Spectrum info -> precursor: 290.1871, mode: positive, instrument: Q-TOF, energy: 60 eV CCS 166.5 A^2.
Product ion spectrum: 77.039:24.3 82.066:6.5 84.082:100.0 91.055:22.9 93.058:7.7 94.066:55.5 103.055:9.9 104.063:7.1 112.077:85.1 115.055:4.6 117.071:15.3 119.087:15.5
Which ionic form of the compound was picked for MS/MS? [M+H]+
What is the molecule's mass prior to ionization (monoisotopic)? 289.1790
Which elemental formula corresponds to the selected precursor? C16H24N3O2+
Peak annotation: 112.077 C6H10NO+, 94.066 C6H8N+, 91.055 C7H7+, 84.082 C5H10N+, 77.039 C6H5+
Label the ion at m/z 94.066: C6H8N+
Identify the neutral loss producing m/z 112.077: C10H14N2O
Indicative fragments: 91.055 = benzyl/tropylium; 84.082 = tetrahydropyridinium (piperidine type); 77.039 = phenyl
Suggest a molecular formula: C16H23N3O2
What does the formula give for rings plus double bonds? 7
Q: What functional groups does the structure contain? amide, urea, benzene ring, piperidine
Proposed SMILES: Cc1cccc(CCNC(=O)N2CCC(C(N)=O)CC2)c1
